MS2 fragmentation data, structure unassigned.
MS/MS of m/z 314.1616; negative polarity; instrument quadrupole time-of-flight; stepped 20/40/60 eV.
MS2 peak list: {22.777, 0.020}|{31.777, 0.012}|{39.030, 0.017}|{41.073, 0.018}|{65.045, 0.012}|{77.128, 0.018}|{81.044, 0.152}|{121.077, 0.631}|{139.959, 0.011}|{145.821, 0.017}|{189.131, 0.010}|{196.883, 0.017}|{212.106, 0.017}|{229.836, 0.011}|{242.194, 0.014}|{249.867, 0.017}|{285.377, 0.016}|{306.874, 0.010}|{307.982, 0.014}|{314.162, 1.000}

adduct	[M-H]-
formula	C16H21N5O2
smiles	CCc1nnc(C)cc1C(=O)NC1CCOC1c1ccnn1C
